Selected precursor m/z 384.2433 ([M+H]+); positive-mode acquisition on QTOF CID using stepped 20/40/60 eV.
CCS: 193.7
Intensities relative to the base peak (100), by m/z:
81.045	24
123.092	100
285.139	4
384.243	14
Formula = C18H33N5O2S
Precursor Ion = C18H34N5O2S+
Smiles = CCCn1cc(CN2CCCN(S(=O)(=O)N3CCCC(C)C3)CC2)cn1
